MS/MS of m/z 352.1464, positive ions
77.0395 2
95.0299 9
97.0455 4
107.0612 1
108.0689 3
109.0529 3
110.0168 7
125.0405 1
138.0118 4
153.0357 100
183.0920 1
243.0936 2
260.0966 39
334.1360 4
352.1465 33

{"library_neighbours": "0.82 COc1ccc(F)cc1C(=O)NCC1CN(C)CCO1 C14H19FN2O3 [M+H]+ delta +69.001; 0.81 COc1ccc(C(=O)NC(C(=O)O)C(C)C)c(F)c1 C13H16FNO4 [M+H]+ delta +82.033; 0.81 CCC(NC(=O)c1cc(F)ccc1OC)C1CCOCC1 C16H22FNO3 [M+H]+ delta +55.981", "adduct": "[M+H]+", "candidate_formulas": "C13H18FN9S (+0.4 ppm), C9H23F2N5O5S (+0.9 ppm), C14H26ClN3O3S (+2.2 ppm), C20H18FN3O2 (+2.3 ppm), C14H20F3N3O4 (-4.2 ppm); 69 CHNOPSFCl formulas within 10 ppm", "formula": "C20H18FN3O2", "fragments": "334.1360 C20H17FN3O+; 260.0966 C14H13FN2O2+; 153.0357 C8H6FO2+; 97.0455 C6H6F+; 95.0299 C6H4F+", "groups": "amide; methoxy; aniline nitrogen; benzene ring; pyridine; aryl fluoride", "smiles": "COc1ccc(F)cc1C(=O)Nc1ccc(NCc2ccccn2)cc1", "instrument": "Bruker timsTOF Pro 2", "collision_energy": "stepped 20/40/60 eV", "ccs": "192.4"}
